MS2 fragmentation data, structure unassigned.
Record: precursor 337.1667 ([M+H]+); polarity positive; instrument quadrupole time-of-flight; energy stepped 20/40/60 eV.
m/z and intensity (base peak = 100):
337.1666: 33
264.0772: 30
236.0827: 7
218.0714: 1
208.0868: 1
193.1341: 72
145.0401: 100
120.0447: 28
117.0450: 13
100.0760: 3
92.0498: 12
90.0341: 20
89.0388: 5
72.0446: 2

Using [M+H]+, the arithmetic 337.1667 - 1.0073 gives 336.1594 Da for M.
Within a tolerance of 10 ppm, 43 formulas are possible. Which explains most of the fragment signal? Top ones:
C16H21FN4O3 -1.0 ppm, 87%
C19H20N4O2 +2.4 ppm, 100%
C17H25N2O3P -2.5 ppm, 87%
C18H25ClN2O2 -3.1 ppm, 87%
C12H17FN10O +7.0 ppm, 90%
best_formula=C19H20N4O2 ppm_error=+2.4 rdbe=12
Diagnostic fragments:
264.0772 C15H10N3O2+, loss of diethylamine (C4H11N)
193.1341 C11H17N2O+, loss of C8H4N2O
145.0401 C8H5N2O+, loss of C11H16N2O
120.0447 C7H6NO+, loss of C12H15N3O
90.0341 C6H4N+, loss of C13H17N3O2
Each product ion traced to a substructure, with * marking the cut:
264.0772 *C(=O)c1cccc(NC(=O)c2n[nH]c3ccccc23)c1
193.1341 *Nc1cccc(C(=O)N(CC)CC)c1
145.0401 *C(=O)c1n[nH]c2ccccc12
90.0341 *Nc1cccc(*)c1
Confirmed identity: N-[3-(diethylcarbamoyl)phenyl]-1H-indazole-3-carboxamide, C19H20N4O2, c1ccc(C(=O)N(CC)CC)cc1NC(=O)c1n[nH]c2ccccc12
